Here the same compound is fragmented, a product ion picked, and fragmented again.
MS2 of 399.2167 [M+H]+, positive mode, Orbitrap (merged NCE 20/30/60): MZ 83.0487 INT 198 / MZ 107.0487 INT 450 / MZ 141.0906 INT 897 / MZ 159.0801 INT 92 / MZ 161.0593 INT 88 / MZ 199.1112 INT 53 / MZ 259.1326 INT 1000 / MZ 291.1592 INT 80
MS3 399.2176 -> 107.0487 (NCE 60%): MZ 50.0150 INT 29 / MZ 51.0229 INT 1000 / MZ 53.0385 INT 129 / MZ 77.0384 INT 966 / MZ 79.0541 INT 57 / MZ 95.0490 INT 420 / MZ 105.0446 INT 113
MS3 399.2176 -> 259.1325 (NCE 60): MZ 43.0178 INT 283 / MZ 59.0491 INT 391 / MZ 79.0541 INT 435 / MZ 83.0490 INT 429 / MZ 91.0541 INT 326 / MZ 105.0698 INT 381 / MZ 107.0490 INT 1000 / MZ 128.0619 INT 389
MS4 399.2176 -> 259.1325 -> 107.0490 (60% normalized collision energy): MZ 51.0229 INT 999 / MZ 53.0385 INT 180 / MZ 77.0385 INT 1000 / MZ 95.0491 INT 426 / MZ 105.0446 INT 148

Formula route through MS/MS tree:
C24H31O5+ -(C17H24O4)-> C7H7O+
C24H31O5+ -(C8H12O2)-> C16H19O3+ -(C9H12O2)-> C7H7O+
1. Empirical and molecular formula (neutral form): C24H30O5
2. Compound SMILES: CC1(C)CC(=O)C2C(c3ccccc3OC)C3=C(CC(C)(C)CC3=O)OC2(O)C1
